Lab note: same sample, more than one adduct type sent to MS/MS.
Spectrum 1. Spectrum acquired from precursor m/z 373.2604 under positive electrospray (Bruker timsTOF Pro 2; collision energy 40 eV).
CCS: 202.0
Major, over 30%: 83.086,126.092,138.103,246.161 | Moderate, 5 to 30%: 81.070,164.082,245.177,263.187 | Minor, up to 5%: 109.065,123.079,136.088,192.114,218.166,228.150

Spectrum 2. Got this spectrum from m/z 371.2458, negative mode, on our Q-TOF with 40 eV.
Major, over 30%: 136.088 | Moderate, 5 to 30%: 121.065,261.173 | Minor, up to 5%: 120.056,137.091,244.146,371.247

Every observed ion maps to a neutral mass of 372.2531 from 373.2604 as [M+H]+; 372.2531 from 371.2458 as [M-H]-.
Which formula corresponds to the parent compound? C21H32N4O2. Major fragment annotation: from the [M-H]- precursor, 261.173 C14H21N4O-, 136.088 C7H10N3-, 121.065 C8H9O-. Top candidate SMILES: CC(C)c1ncc(NC(=O)C2CCC(NC(=O)CC3CCCC3)CC2)cn1.
